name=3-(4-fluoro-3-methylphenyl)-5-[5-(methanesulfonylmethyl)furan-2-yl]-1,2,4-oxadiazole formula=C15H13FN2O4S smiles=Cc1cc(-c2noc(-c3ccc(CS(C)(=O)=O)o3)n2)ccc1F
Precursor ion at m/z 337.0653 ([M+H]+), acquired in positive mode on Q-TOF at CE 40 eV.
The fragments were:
intense [above 30% of base peak]: m/z 80.026 [C5H4O+] 108.021
moderate [5-30%]: m/z 97.029 123.009 125.024 187.007 229.077 [C13H10FN2O+]
faint [below 5%]: m/z 122.025 201.083 [C12H10FN2+] 214.054
CCS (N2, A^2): 177.2
